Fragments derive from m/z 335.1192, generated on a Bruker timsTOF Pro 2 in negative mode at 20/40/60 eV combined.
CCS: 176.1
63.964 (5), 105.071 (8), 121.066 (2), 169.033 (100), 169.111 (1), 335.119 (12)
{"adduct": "[M-H]-", "neutral_mass": "336.1256", "formula": "C15H20N4O3S", "fragments": "169.033 C8H9O2S-; 105.071 C8H9-; 63.964 O2S-", "groups": "amide, sulfonamide, benzene ring, pyrazole", "smiles": "Cc1ccc(S(=O)(=O)Nc2c(C(C)C)n[nH]c2C(N)=O)cc1C"}
